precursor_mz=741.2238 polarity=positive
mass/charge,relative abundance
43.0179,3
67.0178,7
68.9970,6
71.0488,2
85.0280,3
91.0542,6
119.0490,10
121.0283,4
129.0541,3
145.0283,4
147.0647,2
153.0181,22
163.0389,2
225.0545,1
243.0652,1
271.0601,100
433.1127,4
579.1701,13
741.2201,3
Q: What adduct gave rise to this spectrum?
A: [M+H]+
Q: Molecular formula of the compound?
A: C33H40O19
Q: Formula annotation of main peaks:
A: 579.1701 C27H31O14+; 271.0601 C15H11O5+; 153.0181 C7H5O4+; 119.0490 C8H7O+; 67.0178 C4H3O+
Q: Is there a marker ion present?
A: 153.0181 = flavonoid A-ring RDA ion (1,3A+)
Q: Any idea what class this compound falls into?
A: Flavonoids
Q: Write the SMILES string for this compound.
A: CC1OC(OC2C(Oc3cc(O)c4c(=O)cc(-c5ccc(O)cc5)oc4c3)OC(COC3OC(CO)C(O)C(O)C3O)C(O)C2O)C(O)C(O)C1O
Q: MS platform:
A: Orbitrap ID-X, MSn scans merged into one pseudo-MS2
Q: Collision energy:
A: merged NCE 15/20/40/60
